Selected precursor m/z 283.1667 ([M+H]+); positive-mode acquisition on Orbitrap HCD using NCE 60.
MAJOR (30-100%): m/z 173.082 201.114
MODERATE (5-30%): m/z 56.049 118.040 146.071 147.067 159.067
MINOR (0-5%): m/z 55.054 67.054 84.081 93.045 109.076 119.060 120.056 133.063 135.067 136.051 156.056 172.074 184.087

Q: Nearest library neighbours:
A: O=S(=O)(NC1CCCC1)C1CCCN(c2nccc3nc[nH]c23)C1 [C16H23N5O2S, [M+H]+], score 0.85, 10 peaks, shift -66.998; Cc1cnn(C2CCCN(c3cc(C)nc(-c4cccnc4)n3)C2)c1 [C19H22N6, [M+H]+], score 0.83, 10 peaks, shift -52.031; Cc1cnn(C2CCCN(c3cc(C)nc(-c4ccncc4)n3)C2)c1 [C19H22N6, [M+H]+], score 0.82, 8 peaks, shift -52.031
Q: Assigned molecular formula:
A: C15H18N6
Q: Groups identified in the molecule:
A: piperidine; pyrazole; pyrimidine
Q: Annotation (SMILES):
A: c1(C)cnn(C2CCCN(c3ncnc4[nH]ccc34)C2)c1
